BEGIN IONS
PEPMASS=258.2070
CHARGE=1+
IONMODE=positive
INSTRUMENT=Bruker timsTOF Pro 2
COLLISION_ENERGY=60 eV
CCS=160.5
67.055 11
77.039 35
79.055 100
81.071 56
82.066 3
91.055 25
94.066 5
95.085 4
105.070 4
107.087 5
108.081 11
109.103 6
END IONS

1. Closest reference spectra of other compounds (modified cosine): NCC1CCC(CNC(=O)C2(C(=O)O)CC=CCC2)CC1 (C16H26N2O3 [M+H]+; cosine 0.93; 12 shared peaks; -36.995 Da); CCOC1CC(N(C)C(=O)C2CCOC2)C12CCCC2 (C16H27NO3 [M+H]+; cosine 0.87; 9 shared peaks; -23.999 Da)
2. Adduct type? [M+H]+
3. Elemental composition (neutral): C14H27NO3
4. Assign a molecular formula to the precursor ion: C14H28NO3+
5. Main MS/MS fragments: 109.103 C8H13+; 108.081 C7H10N+; 107.087 C8H11+; 95.085 C7H11+; 94.066 C6H8N+; 81.071 C6H9+; 79.055 C6H7+; 67.055 C5H7+
6. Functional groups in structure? carboxylic acid, tertiary amine
7. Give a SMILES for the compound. CCOC1CC(N(C)CCC(=O)O)C1(CC)CC
